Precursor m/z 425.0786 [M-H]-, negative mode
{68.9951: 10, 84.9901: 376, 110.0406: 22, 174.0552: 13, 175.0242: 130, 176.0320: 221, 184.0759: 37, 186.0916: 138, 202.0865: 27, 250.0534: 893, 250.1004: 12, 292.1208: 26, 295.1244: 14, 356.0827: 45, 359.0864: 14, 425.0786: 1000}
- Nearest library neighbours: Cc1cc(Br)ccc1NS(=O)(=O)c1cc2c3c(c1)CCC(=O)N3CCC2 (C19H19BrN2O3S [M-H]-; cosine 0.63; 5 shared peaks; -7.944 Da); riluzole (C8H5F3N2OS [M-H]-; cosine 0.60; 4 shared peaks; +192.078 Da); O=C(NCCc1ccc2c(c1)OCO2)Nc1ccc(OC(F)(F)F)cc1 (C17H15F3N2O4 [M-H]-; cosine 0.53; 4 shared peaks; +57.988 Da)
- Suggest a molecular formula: C19H17F3N2O4S
- Report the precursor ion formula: C19H16F3N2O4S-
- Peak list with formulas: 356.0827 C18H16N2O4S-; 250.0534 C12H12NO3S-; 186.0916 C12H12NO-; 184.0759 C12H10NO-; 84.9901 CF3O-
- SMILES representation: O=C1CCc2cc(S(=O)(=O)Nc3ccc(OC(F)(F)F)cc3)cc3c2N1CCC3
- Instrument: Orbitrap ID-X
- CE: stepped or merged NCE 20/60
